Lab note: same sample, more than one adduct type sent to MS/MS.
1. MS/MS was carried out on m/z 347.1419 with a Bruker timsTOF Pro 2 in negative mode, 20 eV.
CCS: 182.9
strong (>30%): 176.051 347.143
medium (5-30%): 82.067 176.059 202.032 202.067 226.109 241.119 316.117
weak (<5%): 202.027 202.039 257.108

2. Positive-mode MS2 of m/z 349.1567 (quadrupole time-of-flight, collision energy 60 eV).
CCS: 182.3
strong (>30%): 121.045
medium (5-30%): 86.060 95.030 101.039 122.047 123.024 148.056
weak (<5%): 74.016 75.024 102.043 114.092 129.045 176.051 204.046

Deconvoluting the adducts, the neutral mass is 348.1492 from 347.1419 as [M-H]-; 348.1494 from 349.1567 as [M+H]+.
- From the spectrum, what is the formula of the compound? C18H21FN2O4
- Major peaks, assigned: from the [M-H]- precursor, 241.119 C11H17N2O4-, 202.032 C11H5FNO2-, 176.059 C9H8N2O2-, 176.051 C10H7FNO-, 82.067 C5H8N-
- Deduced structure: COCCC1COCCN1C(=O)Cc1coc(-c2ccc(F)cc2)n1
